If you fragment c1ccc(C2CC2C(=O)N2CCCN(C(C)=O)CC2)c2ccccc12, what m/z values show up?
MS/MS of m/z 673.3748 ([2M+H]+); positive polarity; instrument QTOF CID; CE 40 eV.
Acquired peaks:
	337.192   1000 C21H25N2O2+
	295.182   67 C19H23N2O+
	195.081   274 C14H11O+
	169.099   24 C13H13+
	143.119   366 C7H15N2O+
